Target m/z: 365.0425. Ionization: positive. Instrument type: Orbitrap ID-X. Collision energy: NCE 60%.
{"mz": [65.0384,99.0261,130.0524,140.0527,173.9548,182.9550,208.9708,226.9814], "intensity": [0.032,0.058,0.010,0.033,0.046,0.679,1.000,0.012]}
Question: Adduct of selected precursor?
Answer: [M+H]+
Question: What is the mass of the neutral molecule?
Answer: 364.0357
Question: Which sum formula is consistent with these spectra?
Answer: C15H17BrN4S
Question: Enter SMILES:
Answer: Cc1nc(C)c(CCNCc2cn3ccc(Br)cc3n2)s1
